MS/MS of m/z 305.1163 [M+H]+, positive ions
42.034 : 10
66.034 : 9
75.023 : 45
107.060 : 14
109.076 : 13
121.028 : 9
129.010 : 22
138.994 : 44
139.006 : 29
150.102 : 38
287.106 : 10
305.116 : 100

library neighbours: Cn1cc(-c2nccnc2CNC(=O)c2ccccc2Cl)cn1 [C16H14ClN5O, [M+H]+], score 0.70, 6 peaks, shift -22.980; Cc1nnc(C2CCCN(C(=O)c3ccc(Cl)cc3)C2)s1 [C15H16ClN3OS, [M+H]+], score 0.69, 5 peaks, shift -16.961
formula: C15H17ClN4O
fragments: 287.106 C15H16ClN4+; 150.102 C8H12N3+; 138.994 C7H4ClO+; 109.076 C6H9N2+; 107.060 C6H7N2+; 75.023 C6H3+; 42.034 C2H4N+
groups: amide, benzene ring, pyrimidine, aryl chloride
smiles: Cc1cc(N(C)C)nc(CNC(=O)c2cccc(Cl)c2)n1
instrument: Orbitrap ID-X, MSn scans merged into one pseudo-MS2
collision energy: merged NCE 20/40/45/60
